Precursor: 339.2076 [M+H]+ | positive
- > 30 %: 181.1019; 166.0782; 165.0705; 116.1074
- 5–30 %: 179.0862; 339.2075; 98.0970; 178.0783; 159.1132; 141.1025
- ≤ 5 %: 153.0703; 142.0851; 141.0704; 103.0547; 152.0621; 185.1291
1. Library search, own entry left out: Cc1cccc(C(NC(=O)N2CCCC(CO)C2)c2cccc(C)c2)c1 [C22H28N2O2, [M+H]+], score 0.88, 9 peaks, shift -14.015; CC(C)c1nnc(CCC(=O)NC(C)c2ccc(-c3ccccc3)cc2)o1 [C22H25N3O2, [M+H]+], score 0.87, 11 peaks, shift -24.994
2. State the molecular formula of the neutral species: C21H26N2O2
3. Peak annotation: 181.1019 C14H13+, 179.0862 C14H11+, 166.0782 C13H10+, 165.0705 C13H9+, 116.1074 C6H14NO+
4. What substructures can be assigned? alcohol, urea, benzene ring
5. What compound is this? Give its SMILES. CC(NC(=O)N(C)CC1CC(O)C1)c1ccc(-c2ccccc2)cc1
6. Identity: 1-(1-{[1,1'-biphenyl]-4-yl}ethyl)-3-[(3-hydroxycyclobutyl)methyl]-3-methylurea
7. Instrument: Bruker timsTOF Pro 2
8. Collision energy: 20/40/60 eV combined
9. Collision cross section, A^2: 187.8
